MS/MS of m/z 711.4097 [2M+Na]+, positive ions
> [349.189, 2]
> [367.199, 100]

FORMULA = C20H28N2O3
FRAGMENTS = 367.199 C20H28N2NaO3+
INSTRUMENT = Bruker timsTOF Pro 2
COLLISION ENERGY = 60 eV
CCS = 256.3
